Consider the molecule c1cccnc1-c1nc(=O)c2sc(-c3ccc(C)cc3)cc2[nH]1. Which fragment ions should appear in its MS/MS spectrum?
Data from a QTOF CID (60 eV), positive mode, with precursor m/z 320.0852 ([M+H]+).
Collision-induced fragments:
78.0354=135 "C5H4N+"|91.0556=36 "C7H7+"|105.0461=55|115.0551=87|117.0711=136|127.0553=108|128.0625=167|129.0707=243|143.0739=63|144.0816=999|154.0659=46|161.0429=616|171.0274=34|173.0307=98|188.0534=27|216.0493=143
Collision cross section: 173.8
